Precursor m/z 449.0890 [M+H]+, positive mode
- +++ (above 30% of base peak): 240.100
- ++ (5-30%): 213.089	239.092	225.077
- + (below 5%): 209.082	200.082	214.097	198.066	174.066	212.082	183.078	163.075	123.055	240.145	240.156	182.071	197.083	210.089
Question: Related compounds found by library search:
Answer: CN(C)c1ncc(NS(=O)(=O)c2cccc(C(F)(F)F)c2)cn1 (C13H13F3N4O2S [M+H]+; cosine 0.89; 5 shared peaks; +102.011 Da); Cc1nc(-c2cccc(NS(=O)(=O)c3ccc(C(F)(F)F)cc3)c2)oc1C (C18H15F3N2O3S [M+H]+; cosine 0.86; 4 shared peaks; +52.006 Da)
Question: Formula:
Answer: C20H15F3N4O3S
Question: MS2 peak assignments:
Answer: 239.092 C13H11N4O+, 225.077 C12H9N4O+
Question: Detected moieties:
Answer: methoxy; aniline nitrogen; sulfonamide; benzene ring; imidazole; trifluoromethyl
Question: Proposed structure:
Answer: COc1ccc2nc(-c3ccc(NS(=O)(=O)c4cccc(C(F)(F)F)c4)cc3)cn2n1
Question: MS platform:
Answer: Orbitrap ID-X
Question: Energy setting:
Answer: NCE 60
